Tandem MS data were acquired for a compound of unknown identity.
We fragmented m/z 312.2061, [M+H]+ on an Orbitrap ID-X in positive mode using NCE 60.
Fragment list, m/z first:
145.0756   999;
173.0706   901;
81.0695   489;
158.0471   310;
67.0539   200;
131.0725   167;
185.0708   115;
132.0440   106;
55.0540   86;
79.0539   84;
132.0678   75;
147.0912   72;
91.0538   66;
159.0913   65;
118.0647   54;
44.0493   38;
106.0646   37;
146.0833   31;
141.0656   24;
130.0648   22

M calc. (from [M+H]+): 312.2061 - 1.0073 = 311.1988 Da
Of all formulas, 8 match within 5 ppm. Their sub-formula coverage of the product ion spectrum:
C9H23F2N9O -1.7 ppm, 29%
C12H22FN9 +1.9 ppm, 63%
C19H25N3O -3.0 ppm, 99%
C11H27ClFN7 -3.9 ppm, 37%
Note: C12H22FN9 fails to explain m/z 185.0708, but C19H25N3O accounts for it as C11H9N2O+.
In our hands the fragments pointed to C19H25N3O: -3.0 ppm, RDBE 9.
So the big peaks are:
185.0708 C11H9N2O+, loss of C8H17N
173.0706 C10H9N2O+, loss of C9H17N
158.0471 C9H6N2O+, loss of C10H20N
145.0756 C9H9N2+, loss of C10H17NO
131.0725 C9H9N+, loss of C10H17N2O
81.0695 C6H9+, loss of C13H17N3O
79.0539 C6H7+, loss of C13H19N3O
67.0539 C5H7+, loss of C14H19N3O
55.0540 C4H7+, loss of C15H19N3O
So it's Cn1ccc2ccc(NC(=O)N3CC4CCCCCCC43)cc21, which fits C19H25N3O.
